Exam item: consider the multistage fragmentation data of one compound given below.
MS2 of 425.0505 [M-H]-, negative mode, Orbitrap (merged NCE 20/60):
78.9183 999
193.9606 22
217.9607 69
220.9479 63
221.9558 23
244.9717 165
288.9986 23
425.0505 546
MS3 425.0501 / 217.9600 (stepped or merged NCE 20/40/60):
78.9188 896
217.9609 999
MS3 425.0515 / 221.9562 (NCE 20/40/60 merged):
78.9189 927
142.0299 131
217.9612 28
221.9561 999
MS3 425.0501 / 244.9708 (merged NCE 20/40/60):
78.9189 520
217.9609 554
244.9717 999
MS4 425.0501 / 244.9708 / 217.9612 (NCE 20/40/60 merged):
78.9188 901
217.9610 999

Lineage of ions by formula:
C21H18BrN2O3-, minus C11H13NO3 gives C10H5BrN-
C21H18BrN2O3-, minus C12H13NO2 gives C9H5BrNO-
C21H18BrN2O3-, minus C10H12O3 gives C11H6BrN2-, minus CHN gives C10H5BrN-
Formula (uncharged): C21H19BrN2O3. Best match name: benzyl 2-(5-bromo-1H-indole-3-carbonyl)pyrrolidine-1-carboxylate. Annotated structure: O=C(c1c[nH]c2ccc(Br)cc12)C1CCCN1C(=O)OCc1ccccc1.
